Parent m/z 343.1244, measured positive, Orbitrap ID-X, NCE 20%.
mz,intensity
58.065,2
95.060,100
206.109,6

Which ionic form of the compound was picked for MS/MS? [M+H]+
MolecularFormula: C14H19FN4O3S
Suggested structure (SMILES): CC(CO)NS(=O)(=O)c1cc(F)ccc1NCc1ccn(C)n1
